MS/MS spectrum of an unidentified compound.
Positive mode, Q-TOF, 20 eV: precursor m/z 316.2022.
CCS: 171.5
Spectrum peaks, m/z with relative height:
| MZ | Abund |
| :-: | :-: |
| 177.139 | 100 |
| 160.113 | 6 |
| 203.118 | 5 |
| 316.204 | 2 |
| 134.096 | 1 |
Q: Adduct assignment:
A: [M+H]+
Q: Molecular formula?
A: C18H25N3O2
Q: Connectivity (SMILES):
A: CC1CN(C)c2ccccc2CN1C(=O)NC1CC2CCC1O2
